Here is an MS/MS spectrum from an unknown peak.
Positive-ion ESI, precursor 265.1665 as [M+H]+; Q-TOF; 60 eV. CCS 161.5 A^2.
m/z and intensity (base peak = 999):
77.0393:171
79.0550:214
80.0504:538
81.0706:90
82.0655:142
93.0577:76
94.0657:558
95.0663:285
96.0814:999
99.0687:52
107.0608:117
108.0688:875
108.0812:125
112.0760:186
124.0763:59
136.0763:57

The [M+H]+ assignment implies a neutral mass of 265.1665 - 1.0073 = 264.1592 Da.
10 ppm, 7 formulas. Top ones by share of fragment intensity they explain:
C10H21FN4O3 -2.1 ppm, 33%
C13H20N4O2 +2.3 ppm, 76%
C11H25N2O3P -4.0 ppm, 52%
C8H21ClN8 +5.5 ppm, 27%
C12H24O6 +7.3 ppm, 0%
Most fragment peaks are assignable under C13H20N4O2, so it is kept (+2.3 ppm, RDBE 6).
Consistent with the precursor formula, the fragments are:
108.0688 C6H8N2+, loss of C7H13N2O2
96.0814 C6H10N+, loss of C7H11N3O2
94.0657 C6H8N+, loss of C7H13N3O2
80.0504 C5H6N+, loss of C8H15N3O2
79.0550 C6H7+, loss of C7H14N4O2
Record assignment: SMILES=Cc1cc(CN2CCCC(O)(CC(N)=O)C2)ncn1; formula=C13H20N4O2
